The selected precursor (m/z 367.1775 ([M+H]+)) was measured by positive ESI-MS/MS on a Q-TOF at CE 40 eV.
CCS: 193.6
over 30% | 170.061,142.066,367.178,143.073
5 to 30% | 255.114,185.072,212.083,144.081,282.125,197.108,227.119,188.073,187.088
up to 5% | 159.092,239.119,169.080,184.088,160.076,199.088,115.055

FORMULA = C20H22N4O3
SMILES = Cc1cc(C(=O)N2CCOCC2c2noc(C(C)C)n2)c2ccccc2n1
NAME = 2-methyl-4-{3-[5-(propan-2-yl)-1,2,4-oxadiazol-3-yl]morpholine-4-carbonyl}quinoline
